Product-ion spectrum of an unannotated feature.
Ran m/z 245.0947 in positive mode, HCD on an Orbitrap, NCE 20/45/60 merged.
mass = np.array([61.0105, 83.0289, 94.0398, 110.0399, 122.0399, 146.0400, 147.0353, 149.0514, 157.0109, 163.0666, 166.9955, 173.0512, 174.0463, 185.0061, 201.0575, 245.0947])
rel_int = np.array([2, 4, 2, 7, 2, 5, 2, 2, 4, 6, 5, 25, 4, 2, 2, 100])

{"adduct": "[M+H]+", "formula": "C11H9FN6", "smiles": "Nc1ncnc2n[nH]c(Nc3ccc(F)cc3)c12"}
